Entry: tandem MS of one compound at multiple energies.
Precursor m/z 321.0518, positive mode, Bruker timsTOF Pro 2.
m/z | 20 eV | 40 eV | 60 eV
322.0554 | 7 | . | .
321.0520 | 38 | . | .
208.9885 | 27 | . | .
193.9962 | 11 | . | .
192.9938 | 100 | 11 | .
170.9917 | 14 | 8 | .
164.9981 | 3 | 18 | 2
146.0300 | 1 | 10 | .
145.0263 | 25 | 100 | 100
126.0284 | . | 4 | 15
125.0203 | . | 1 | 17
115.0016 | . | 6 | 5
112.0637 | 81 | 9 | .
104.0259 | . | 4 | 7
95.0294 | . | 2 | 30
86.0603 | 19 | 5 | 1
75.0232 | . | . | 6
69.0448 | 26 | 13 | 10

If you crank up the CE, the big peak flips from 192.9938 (C7H4F3OS+) to 145.0263 (C7H4F3+).
{"adduct": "[M+H]+", "formula": "C12H11F3N2O3S", "smiles": "Cc1noc(C)c1NS(=O)(=O)c1ccccc1C(F)(F)F"}
